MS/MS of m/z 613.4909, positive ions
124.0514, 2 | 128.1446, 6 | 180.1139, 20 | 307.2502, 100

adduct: [2M+H]+
formula: C17H30N4O
precursor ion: C34H61N8O2+
rdbe: 5
name: 4,4-dimethyl-N-[5-methyl-1-(2-methylpropyl)-1H-pyrazol-4-yl]azepane-1-carboxamide
smiles: Cc1c(NC(=O)N2CCCC(C)(C)CC2)cnn1CC(C)C
instrument: Bruker timsTOF Pro 2
collision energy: 20/40/60 eV combined
ccs: 262.0
